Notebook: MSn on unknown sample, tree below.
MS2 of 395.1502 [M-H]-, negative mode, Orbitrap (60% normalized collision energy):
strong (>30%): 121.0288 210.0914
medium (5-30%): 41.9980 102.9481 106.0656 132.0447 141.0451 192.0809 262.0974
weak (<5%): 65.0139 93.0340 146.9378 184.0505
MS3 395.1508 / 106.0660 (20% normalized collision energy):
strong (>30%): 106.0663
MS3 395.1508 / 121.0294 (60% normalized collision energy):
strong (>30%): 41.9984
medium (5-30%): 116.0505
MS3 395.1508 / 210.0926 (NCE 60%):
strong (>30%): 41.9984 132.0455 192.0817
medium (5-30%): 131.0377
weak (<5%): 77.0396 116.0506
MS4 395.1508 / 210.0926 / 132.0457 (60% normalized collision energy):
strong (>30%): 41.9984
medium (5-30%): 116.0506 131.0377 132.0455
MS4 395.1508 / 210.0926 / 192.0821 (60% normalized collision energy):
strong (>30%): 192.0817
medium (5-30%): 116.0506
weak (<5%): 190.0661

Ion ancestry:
C24H19N4O2-, minus C17H11N3O2 gives C7H8N-
formula	C24H20N4O2
smiles	Cc1ccccc1NC(=O)c1cnn(-c2ccccc2)c1NC(=O)c1ccccc1
